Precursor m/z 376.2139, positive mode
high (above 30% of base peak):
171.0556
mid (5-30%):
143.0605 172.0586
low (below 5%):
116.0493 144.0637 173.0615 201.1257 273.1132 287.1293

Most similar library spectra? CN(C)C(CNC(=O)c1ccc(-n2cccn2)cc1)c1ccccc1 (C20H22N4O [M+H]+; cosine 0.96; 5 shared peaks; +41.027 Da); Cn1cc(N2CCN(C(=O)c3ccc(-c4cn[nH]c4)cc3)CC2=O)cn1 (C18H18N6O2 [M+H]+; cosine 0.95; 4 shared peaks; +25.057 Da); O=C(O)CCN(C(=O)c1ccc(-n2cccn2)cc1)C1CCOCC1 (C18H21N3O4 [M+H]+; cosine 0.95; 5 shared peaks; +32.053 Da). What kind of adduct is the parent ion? [M+H]+. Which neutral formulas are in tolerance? C22H25N5O (+1.9 ppm), C19H31F2NO2S (+6.0 ppm), C14H32F2N3O4P (-8.6 ppm), C22H30FNOS (+9.1 ppm), C14H26FN7O4 (+9.6 ppm); 42 CHNOPSFCl formulas within 10 ppm. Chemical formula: C22H25N5O. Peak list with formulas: 171.0556 C10H7N2O+; 143.0605 C9H7N2+. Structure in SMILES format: CCN1CCN(c2ccccc2NC(=O)c2ccc(-n3cccn3)cc2)CC1. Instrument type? Bruker timsTOF Pro 2. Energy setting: 40 eV. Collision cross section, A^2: 196.5.
